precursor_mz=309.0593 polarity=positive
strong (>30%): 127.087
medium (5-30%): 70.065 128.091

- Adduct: [M+H]+
- Composition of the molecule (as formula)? C14H17BrN2O
- Formula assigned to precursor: C14H18BrN2O+
- What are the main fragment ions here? 127.087 C6H11N2O+, 70.065 C4H8N+
- Propose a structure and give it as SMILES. O=C(NC1CCC1)N1CCC1c1ccc(Br)cc1
- Instrument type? Bruker timsTOF Pro 2
- Energy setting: 20 eV
- Collision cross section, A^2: 165.0
